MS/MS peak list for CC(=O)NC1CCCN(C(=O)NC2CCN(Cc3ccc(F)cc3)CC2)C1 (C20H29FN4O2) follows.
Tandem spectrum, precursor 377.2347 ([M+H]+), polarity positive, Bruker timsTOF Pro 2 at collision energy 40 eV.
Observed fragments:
```text
pico m/z 84.0815, int. 8 (C5H10N+)
pico m/z 109.0455, int. 100 (C7H6F+)
pico m/z 126.0923, int. 2 (C7H12NO+)
pico m/z 143.1190, int. 14 (C7H15N2O+)
pico m/z 169.0980, int. 4 (C8H13N2O2+)
pico m/z 235.1250, int. 44 (C13H16FN2O+)
```
